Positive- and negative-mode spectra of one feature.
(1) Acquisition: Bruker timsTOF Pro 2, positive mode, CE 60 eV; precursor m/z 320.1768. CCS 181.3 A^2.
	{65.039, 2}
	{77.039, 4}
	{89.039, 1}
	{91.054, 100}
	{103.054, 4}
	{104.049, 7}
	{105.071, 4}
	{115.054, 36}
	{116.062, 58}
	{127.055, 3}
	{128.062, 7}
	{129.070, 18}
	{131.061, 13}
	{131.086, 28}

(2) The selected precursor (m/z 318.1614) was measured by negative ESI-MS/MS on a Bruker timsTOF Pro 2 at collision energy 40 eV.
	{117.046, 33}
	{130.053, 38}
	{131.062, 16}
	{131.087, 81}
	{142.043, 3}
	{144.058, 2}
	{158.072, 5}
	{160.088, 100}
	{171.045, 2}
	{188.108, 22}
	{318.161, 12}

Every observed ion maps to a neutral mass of 319.1695 from 320.1768 as [M+H]+; 319.1687 from 318.1614 as [M-H]-.
{"formula": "C20H21N3O", "fragments": "from the [M-H]- precursor, 188.108 C12H14NO-, 160.088 C9H10N3-, 131.087 C10H11-, 130.053 C8H6N2-, 117.046 C7H5N2-", "smiles": "Cc1cccc(C2(C(=O)N(C)Cc3nc4ccccc4[nH]3)CC2)c1"}
